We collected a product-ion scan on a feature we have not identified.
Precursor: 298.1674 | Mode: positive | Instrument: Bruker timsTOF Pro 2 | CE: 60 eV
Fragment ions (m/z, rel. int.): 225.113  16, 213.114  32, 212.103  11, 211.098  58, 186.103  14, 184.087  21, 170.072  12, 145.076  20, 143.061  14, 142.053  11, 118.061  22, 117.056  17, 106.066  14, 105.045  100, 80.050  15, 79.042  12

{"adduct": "[M+H]+", "neutral_mass": "297.1590", "precursor_ion": "C16H20N5O+", "fragments": "213.114 C12H13N4+; 211.098 C12H11N4+; 184.087 C11H10N3+; 145.076 C9H9N2+; 105.045 C6H5N2+", "formula": "C16H19N5O", "rdbe": "10", "groups": "lactam; aniline nitrogen; pyridine; piperazine; pyrimidine", "smiles": "Cc1nc(-c2ccncc2)nc(N2CCN(C)C(=O)C2)c1C"}
